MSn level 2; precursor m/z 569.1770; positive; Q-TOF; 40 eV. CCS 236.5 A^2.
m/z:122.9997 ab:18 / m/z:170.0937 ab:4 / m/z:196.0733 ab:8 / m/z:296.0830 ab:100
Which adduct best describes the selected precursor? [2M+Na]+. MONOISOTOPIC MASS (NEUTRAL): 273.0936. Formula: C14H15N3OS. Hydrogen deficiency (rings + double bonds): 9. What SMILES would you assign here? O=C(Nc1nccs1)NC1CCCc2ccccc21.
